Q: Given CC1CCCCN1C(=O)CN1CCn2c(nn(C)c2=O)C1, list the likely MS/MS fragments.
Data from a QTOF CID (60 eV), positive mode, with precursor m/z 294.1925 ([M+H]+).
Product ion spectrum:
M [5-30%]: 167.094 [C7H11N4O+] 83.061 [C4H7N2+] 81.045 [C4H5N2+] 110.072 [C5H8N3+] 126.067 [C5H8N3O+]
S [>30%]: 140.083 [C6H10N3O+] 114.067 [C4H8N3O+] 138.067 [C6H8N3O+]
